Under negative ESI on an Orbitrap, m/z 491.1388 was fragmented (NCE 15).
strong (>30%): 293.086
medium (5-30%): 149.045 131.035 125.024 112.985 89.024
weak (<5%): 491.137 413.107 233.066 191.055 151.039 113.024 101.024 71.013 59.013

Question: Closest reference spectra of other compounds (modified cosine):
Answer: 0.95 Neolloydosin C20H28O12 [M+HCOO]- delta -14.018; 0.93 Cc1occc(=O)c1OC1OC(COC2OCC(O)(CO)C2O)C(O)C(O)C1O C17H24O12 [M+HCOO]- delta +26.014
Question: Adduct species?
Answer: [M+HCOO]-
Question: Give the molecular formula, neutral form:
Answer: C19H26O12
Question: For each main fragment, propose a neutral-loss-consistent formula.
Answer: 293.086 C11H17O9-; 191.055 C7H11O6-; 149.045 C5H9O5-; 131.035 C5H7O4-; 125.024 C6H5O3-; 89.024 C3H5O3-; 71.013 C3H3O2-; 59.013 C2H3O2-
Question: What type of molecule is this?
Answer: Carbohydrates and carbohydrate conjugates
Question: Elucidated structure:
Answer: COC(=O)c1ccccc1OC1OC(COC2OCC(O)C(O)C2O)C(O)C(O)C1O
Question: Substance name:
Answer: Gaultherin
Question: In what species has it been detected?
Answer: Paeonia tenuifolia, Paeonia anomala and 3 more
